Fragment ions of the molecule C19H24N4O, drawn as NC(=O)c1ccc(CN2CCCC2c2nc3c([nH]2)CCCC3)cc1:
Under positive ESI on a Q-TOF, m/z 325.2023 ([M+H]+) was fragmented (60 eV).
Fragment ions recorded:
MAJOR (>30%): m/z 106.0654 134.0603
MODERATE (5-30%): m/z 79.0545 123.0921
MINOR (<5%): m/z 77.0387 81.0449 95.0605 96.0809 135.0915 147.0920 163.1238 175.1234
